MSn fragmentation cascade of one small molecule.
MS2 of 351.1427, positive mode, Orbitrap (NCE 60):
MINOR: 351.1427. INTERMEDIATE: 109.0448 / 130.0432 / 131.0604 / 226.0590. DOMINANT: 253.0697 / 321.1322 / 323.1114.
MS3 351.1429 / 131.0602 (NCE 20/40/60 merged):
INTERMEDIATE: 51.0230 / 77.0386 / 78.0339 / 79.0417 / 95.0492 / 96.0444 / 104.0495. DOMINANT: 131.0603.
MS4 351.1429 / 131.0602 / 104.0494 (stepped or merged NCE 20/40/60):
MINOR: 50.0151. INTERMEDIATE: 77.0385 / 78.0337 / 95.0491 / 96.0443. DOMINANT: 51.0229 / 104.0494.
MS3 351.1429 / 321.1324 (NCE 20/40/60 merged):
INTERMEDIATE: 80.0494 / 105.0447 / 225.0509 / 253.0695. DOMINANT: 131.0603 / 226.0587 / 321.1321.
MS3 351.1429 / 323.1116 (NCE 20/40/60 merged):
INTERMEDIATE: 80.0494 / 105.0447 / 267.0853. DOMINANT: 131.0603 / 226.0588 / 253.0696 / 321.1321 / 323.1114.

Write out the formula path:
C17H18F3N4O+, minus CH2O gives C16H16F3N4+
C17H18F3N4O+, minus C2H4 gives C15H14F3N4O+
1. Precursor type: [M+H]+
2. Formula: C17H17F3N4O
3. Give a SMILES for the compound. FC(F)(F)c1cc(N2CCC3(CCO3)CC2)nc(-c2ccncc2)n1
